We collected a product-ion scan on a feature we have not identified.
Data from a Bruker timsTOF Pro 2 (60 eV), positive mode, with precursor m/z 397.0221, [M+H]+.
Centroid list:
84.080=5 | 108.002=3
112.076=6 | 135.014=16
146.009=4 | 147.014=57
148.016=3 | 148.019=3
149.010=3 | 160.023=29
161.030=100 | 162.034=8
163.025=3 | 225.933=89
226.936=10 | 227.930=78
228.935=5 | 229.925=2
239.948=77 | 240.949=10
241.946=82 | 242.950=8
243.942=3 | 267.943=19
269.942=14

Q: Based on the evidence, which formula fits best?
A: C16H17BrN2O3S
Q: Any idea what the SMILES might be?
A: O=C(O)C1CCN(C(=O)CCc2nc3cc(Br)ccc3s2)CC1
